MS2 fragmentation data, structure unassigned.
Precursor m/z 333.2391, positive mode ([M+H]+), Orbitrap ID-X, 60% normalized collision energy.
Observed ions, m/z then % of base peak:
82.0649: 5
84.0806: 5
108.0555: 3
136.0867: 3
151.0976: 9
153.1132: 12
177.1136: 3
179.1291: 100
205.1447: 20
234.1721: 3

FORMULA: C17H28N6O
SMILES: CCNc1cc(C)nc(N2CCN(CC(=O)N3CCCC3)CC2)n1
